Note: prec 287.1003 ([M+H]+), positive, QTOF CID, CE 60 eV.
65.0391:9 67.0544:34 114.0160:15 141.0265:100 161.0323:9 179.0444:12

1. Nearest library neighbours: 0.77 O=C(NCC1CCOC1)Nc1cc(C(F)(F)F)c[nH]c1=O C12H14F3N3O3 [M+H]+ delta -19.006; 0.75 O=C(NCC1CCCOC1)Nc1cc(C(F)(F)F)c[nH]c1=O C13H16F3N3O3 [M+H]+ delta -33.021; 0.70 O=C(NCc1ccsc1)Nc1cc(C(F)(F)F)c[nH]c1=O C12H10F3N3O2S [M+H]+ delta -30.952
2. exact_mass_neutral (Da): 286.0929
3. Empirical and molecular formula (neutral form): C13H13F3N2O2
4. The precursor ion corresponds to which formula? C13H14F3N2O2+
5. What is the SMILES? O=C(CC1C=CCC1)Nc1cc(C(F)(F)F)c[nH]c1=O
